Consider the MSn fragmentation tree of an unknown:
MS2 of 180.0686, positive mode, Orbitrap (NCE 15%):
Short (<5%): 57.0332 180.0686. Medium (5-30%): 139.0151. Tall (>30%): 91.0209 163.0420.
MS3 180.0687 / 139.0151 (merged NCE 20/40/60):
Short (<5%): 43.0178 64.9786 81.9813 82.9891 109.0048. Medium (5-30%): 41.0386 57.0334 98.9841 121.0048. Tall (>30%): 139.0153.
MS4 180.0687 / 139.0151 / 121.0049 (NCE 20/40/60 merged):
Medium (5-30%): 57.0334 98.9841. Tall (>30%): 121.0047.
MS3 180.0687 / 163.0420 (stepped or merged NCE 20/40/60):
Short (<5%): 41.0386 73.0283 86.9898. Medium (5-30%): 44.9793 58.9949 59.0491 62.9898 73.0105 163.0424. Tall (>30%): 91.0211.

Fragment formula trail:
C6H14NO3S+, minus H3N gives C6H11O3S+
adduct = [M+H]+
formula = C6H13NO3S
class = Amino acids, peptides, and analogues
name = Fudosteine
smiles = NC(CSCCCO)C(=O)O
